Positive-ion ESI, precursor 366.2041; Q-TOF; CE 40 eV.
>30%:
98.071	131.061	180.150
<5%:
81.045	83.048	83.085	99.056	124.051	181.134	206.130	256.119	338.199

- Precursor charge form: [M+H]+
- Formula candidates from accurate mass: C17H32ClNO5 (-0.2 ppm), C19H23N7O (+1.1 ppm), C18H27F4NO2 (-2.7 ppm), C18H33ClFNOS (+3.5 ppm), C16H27N7OS (-8.1 ppm); 43 CHNOPSFCl formulas within 10 ppm
- Which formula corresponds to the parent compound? C19H23N7O
- Assign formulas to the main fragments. 206.130 C11H16N3O+; 180.150 C10H18N3+; 131.061 C8H7N2+; 98.071 C4H8N3+; 83.085 C6H11+
- What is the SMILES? Cn1nc(C2CCCCC2)cc1NC(=O)Cc1ccc(-n2cnnn2)cc1
